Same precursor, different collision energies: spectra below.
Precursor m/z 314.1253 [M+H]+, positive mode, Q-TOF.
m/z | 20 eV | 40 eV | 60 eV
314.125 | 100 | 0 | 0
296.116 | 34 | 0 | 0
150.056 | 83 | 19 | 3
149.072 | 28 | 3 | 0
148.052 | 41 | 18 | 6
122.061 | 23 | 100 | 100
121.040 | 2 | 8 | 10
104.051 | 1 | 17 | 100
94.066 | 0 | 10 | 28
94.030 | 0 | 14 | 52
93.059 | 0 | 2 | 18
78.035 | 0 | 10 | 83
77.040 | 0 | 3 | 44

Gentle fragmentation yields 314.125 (C15H16N5O3+) as the main ion, while stronger fragmentation makes 122.061 (C7H8NO+) the main ion.
Q: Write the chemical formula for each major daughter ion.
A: 296.116 C15H14N5O2+, 150.056 C8H8NO2+, 149.072 C8H9N2O+, 148.052 C7H6N3O+, 122.061 C7H8NO+, 121.040 C6H5N2O+, 104.051 C7H6N+, 94.066 C6H8N+
Q: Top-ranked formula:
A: C15H15N5O3
Q: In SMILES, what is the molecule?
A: CCOc1cccnc1C(=O)NCc1nc(-c2ccco2)n[nH]1
